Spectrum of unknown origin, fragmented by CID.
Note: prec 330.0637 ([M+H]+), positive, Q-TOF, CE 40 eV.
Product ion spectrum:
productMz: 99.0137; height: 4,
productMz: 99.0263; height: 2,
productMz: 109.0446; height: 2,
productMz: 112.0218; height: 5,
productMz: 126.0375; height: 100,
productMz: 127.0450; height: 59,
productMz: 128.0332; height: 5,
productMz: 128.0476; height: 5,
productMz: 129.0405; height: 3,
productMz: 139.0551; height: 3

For [M+H]+ the neutral molecule weighs 330.0637 - 1.0073 = 329.0564.
79 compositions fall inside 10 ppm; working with C14H16FNO3S2 (+2.6 ppm; RDBE 7).
With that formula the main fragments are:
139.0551 C8H8FO+, loss of C6H9NO2S2
127.0450 C6H9NS+, loss of C8H8FO3S
126.0375 C6H8NS+, loss of C8H9FO3S
112.0218 C5H6NS+, loss of C9H11FO3S
99.0137 C4H5NS+, loss of C10H12FO3S
Portions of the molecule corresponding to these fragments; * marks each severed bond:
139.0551 *Cc1cc(F)ccc1OC
127.0450 *CCc1scnc1C
126.0375 *CCc1scnc1C
112.0218 *Cc1scnc1C
The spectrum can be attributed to 5-{2-[(5-fluoro-2-methoxyphenyl)methanesulfonyl]ethyl}-4-methyl-1,3-thiazole, C14H16FNO3S2, c1(OC)ccc(F)cc1CS(=O)(=O)CCc1scnc1C.
